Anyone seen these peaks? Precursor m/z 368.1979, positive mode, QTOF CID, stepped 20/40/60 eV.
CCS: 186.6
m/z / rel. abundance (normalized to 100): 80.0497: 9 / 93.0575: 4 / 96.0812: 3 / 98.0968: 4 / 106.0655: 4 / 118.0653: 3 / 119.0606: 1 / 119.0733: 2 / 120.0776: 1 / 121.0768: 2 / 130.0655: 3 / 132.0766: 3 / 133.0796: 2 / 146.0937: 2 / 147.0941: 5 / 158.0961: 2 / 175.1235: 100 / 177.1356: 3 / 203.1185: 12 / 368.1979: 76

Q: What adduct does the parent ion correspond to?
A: [M+H]+
Q: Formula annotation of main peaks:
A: 203.1185 C12H15N2O+, 175.1235 C11H15N2+, 80.0497 C5H6N+
Q: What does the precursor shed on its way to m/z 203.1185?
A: C9H11NO2
Q: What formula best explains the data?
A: C21H25N3O3
Q: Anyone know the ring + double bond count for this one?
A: 11
Q: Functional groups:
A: urea, benzene ring, pyridine
Q: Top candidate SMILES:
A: O=C(NCC1COc2ccccc2O1)N1CCCCCC1c1ccncc1
